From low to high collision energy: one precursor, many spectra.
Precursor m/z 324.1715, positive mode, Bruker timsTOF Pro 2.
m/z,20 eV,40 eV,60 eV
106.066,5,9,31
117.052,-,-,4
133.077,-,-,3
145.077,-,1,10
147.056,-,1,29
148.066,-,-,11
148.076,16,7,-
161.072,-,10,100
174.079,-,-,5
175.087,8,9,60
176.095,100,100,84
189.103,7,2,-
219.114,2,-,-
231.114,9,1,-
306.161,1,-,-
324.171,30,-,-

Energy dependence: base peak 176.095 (C10H12N2O+) at low CE -> 161.072 (C9H9N2O+) at high CE.
Adduct: [M+H]+
Fragments: 176.095 C10H12N2O+, 175.087 C10H11N2O+, 161.072 C9H9N2O+, 148.076 C9H10NO+, 148.066 C8H8N2O+, 147.056 C8H7N2O+, 145.077 C9H9N2+, 106.066 C7H8N+
Formula: C19H21N3O2
Smiles: CC(=O)Nc1ccccc1CN1CCN2CCOc3cccc1c32
